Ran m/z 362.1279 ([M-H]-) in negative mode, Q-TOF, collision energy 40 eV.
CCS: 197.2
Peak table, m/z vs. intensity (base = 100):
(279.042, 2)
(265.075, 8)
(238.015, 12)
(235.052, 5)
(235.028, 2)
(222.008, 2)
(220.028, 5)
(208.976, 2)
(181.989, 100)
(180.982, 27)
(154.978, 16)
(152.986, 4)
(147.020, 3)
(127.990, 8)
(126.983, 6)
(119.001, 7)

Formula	C18H22ClN3O3
Groups	amide, pyridine, aryl chloride
Smiles	CCc1onc(C)c1NC(=O)c1cnc(OC2CCCCC2)c(Cl)c1
